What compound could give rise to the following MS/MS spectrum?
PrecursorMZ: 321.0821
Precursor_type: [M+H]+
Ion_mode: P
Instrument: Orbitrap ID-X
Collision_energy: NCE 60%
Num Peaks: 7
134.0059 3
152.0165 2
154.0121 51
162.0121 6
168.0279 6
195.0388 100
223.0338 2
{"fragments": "195.0388 C9H8FN2S+, 154.0121 C7H5FNS+, 134.0059 C7H4NS+", "formula": "C14H13FN4O2S", "rdbe": "10", "smiles": "Cc1cc(NC(=O)CN(C)c2nc3c(F)cccc3s2)no1"}
